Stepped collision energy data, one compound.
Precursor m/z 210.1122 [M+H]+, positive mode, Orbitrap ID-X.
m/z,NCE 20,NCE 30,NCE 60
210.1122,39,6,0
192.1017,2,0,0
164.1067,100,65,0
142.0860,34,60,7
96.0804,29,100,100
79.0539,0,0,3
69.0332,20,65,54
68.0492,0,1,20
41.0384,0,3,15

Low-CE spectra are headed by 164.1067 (C10H14NO+); high-CE spectra are headed by 96.0804 (C6H10N+).
Can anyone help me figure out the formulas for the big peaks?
164.1067 C10H14NO+; 142.0860 C7H12NO2+; 96.0804 C6H10N+; 69.0332 C4H5O+; 68.0492 C4H6N+; 41.0384 C3H5+
Predicted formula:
C11H15NO3
Output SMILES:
O=C(O)C1C2CCC(C2)N1C(=O)C1CC1
